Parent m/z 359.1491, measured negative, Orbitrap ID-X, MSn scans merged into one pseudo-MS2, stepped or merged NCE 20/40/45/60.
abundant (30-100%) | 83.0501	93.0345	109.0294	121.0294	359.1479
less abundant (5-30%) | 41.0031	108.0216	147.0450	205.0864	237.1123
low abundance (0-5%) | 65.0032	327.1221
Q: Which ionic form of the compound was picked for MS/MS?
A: [M-H]-
Q: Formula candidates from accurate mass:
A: C17H16N10 (+1.2 ppm), C20H24O6 (-2.5 ppm), C11H26F2N6OS2 (-3.8 ppm); 39 CHNOPSFCl formulas within 5 ppm
Q: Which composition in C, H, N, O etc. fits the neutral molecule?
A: C20H24O6
Q: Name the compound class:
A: Diarylheptanoids / Linear diarylheptanoids
Q: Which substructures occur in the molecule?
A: ketone; phenol; methoxy; benzene ring
Q: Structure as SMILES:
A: COC(CCC(=O)CCc1ccc(O)c(O)c1)Cc1ccc(O)c(O)c1
